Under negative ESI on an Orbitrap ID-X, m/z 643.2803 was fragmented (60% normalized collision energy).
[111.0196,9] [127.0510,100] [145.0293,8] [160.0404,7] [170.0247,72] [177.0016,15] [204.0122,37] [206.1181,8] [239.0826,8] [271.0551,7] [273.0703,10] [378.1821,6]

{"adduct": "[M+HCOO]-", "candidate_formulas": "C31H42N4O6S (-0.7 ppm), C38H41F2O2P (+1.5 ppm), C27H45ClF2N2O8 (-1.9 ppm); 262 CHNOPSFCl formulas within 5 ppm", "formula": "C31H42N4O6S", "groups": "amide; ketone; phenol; carbamate; benzene ring; pyrrolidine; thiazole", "smiles": "CC(C(=O)NC(C(=O)N1CCCC1c1nc(C(=O)c2cccc(O)c2)cs1)C1CCCCC1)N(C)C(=O)OC(C)(C)C", "name": "cIAP1 ligand 1"}
